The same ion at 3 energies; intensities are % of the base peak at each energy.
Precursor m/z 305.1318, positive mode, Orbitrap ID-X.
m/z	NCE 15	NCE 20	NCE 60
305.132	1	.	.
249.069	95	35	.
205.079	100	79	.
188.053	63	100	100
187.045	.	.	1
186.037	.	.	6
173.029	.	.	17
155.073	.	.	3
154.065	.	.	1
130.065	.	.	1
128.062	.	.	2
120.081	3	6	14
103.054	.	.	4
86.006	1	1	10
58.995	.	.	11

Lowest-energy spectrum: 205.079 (C11H13N2S+) on top. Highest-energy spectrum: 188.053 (C11H10NS+) on top.
ADDUCT	[M+H]+
FRAGMENTS	249.069 C12H13N2O2S+; 205.079 C11H13N2S+; 188.053 C11H10NS+; 120.081 C8H10N+; 86.006 C3H4NS+
FORMULA	C16H20N2O2S
SMILES	CC(C)(C)OC(=O)NC(Cc1ccccc1)c1nccs1
